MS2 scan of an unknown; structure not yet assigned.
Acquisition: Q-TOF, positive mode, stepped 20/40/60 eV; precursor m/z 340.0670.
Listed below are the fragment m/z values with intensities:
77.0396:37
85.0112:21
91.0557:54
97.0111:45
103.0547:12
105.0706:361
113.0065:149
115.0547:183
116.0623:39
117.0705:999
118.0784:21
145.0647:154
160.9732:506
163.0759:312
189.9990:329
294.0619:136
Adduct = [M+H]+
Formula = C15H17NO4S2
Smiles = c1cc(CC(=O)O)ccc1CCNS(=O)(=O)c1ccc(C)s1
